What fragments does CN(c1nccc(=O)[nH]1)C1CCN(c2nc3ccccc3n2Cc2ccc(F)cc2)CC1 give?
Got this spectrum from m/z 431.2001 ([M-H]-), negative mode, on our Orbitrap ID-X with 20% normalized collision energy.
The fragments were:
S (over 30%): 431.1985 [C24H24FN6O-] / 124.0514 [C5H6N3O-] | M (5 to 30%): 178.0981 [C9H12N3O-] / 240.0936 [C14H11FN3-] / 190.0980 [C10H12N3O-]
